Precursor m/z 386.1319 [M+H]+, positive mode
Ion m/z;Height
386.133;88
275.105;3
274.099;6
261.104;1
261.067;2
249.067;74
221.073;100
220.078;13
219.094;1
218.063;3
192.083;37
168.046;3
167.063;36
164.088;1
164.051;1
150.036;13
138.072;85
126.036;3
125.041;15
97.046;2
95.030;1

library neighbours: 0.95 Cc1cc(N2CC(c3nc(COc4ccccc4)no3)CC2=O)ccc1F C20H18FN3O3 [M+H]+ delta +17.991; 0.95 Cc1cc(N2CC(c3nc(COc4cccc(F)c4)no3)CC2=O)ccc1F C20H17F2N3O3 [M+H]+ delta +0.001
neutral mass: 385.1238
formula: C20H17F2N3O3
fragments: 274.099 C14H13FN3O2+, 249.067 C12H10FN2O3+
smiles: Cc1cc(N2CC(c3nc(COc4ccc(F)cc4)no3)CC2=O)ccc1F
instrument: Bruker timsTOF Pro 2
collision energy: 20 eV
ccs: 185.5
